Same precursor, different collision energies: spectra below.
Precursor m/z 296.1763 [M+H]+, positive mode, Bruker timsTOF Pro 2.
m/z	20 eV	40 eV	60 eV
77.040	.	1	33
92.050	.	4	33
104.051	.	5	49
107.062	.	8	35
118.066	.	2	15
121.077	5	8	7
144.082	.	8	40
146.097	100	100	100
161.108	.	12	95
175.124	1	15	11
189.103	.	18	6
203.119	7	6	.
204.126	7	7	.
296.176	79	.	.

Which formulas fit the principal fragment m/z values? 189.103 C11H13N2O+, 175.124 C11H15N2+, 161.108 C10H13N2+, 146.097 C10H12N+, 144.082 C10H10N+, 118.066 C8H8N+, 107.062 C6H7N2+, 104.051 C7H6N+
What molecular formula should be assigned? C18H21N3O
Which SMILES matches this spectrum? CN(Cc1ccccn1)C1CCCN(c2ccccc2)C1=O
Structure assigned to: 3-{methyl[(pyridin-2-yl)methyl]amino}-1-phenylpiperidin-2-one
